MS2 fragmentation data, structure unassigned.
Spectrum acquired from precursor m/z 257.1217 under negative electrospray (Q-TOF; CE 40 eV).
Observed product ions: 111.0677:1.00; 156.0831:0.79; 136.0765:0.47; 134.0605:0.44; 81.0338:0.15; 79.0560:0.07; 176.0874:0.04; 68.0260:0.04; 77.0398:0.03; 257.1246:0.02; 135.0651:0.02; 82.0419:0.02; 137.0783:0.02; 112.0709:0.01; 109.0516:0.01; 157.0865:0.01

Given [M-H]-, one obtains M = 257.1217 + 1.0073 = 258.1290 Da.
Taking C11H16F2N4O from the 12 candidates at 10 ppm (-0.9 ppm error, RDBE 5).
Here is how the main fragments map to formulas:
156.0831 C8H11FNO-, loss of C3H4FN3
136.0765 C8H10NO-, loss of C3H5F2N3
134.0605 C8H8NO-, loss of C3H7F2N3
111.0677 C4H7N4-, loss of C7H8F2O
81.0338 C5H5O-, loss of C6H10F2N4
77.0398 C6H5-, loss of C5H10F2N4O
68.0260 C2H2N3-, loss of C9H13F2NO
Product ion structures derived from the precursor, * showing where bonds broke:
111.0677 *N(C)Cc1ncn[nH]1
68.0260 *c1ncn[nH]1
The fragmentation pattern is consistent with CN(Cc1ncn[nH]1)C(=O)C1CCC(F)(F)CC1, formula C11H16F2N4O.
